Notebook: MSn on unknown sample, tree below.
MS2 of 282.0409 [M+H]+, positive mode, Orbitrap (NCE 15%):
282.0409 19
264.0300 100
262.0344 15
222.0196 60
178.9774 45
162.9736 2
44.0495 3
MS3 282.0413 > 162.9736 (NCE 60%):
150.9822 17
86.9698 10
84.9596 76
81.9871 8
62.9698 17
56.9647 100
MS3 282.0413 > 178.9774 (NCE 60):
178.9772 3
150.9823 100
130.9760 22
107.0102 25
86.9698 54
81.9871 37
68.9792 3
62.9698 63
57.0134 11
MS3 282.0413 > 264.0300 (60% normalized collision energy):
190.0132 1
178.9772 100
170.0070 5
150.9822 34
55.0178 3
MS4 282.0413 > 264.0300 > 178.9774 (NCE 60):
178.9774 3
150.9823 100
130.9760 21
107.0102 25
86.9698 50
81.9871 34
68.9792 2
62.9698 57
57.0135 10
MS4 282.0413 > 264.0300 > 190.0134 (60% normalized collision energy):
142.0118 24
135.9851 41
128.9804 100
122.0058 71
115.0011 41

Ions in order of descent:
C10H11F3NO3S+ -(C4H9NO2)-> C6H2F3OS+
C10H11F3NO3S+ -(H2O)-> C10H9F3NO2S+ -(C4H7NO)-> C6H2F3OS+
C10H11F3NO3S+ -(H2O)-> C10H9F3NO2S+ -(C3H3FO)-> C7H6F2NOS+
FORMULA	C10H10F3NO3S
SMILES	CN(CCC(=O)O)C(=O)c1ccsc1C(F)(F)F
